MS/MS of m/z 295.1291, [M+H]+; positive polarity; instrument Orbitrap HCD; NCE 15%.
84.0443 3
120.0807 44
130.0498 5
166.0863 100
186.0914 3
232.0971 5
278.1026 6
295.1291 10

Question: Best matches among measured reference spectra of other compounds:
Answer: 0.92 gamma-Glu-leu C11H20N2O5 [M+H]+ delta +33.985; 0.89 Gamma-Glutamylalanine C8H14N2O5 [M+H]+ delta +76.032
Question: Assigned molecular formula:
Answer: C14H18N2O5
Question: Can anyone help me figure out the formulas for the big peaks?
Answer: 278.1026 C14H16NO5+, 166.0863 C9H12NO2+, 120.0807 C8H10N+
Question: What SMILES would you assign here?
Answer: NC(CCC(=O)NC(Cc1ccccc1)C(=O)O)C(=O)O
Question: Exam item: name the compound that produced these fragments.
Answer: H-gamma-glu-phe-oh
Question: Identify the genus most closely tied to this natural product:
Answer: Allium
